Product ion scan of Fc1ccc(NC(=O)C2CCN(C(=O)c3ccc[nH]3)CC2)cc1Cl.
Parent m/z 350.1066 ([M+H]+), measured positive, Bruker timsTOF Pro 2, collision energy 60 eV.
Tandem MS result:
m/z 66.0345 I 72
m/z 67.0547 I 62 = C5H7+
m/z 68.0498 I 74 = C4H6N+
m/z 77.0389 I 120 = C6H5+
m/z 78.0342 I 46 = C5H4N+
m/z 80.0489 I 22 = C5H6N+
m/z 82.0657 I 49 = C5H8N+
m/z 84.0441 I 31 = C4H6NO+
m/z 84.0811 I 1000 = C5H10N+
m/z 93.0585 I 66
m/z 94.0293 I 774 = C5H4NO+
m/z 94.0657 I 470
m/z 95.0731 I 28 = C6H9N+
m/z 109.0345 I 21
m/z 112.0765 I 640 = C6H10NO+
m/z 144.0021 I 178 = C6H4ClFN+
m/z 196.0329 I 55 = C10H8ClFN+
